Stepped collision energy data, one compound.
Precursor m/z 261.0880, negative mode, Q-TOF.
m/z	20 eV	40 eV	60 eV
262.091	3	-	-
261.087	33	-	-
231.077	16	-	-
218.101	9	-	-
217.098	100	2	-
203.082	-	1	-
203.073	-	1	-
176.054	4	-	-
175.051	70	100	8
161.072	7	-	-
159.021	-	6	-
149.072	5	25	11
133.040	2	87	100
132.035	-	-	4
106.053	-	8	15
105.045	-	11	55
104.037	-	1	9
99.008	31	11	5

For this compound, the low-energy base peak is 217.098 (C12H13N2O2-) and the high-energy base peak is 133.040 (C7H5N2O-).
Adduct: [M-H]-
Fragment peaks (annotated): 231.077 C12H11N2O3-, 217.098 C12H13N2O2-, 175.051 C9H7N2O2-, 149.072 C8H9N2O-, 133.040 C7H5N2O-, 105.045 C6H5N2-, 99.008 C4H3O3-
Q: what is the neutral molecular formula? C13H14N2O4
SMILES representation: CC(=O)Nc1ccc(N2CC(C(=O)O)CC2=O)cc1
